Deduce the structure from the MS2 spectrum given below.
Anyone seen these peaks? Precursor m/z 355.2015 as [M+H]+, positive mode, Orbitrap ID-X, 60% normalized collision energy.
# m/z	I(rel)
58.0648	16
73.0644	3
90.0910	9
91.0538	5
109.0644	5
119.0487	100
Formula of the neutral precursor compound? C21H26N2O3
Deduced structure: COCCCNC(=O)C(Cc1ccccc1)NC(=O)c1ccc(C)cc1
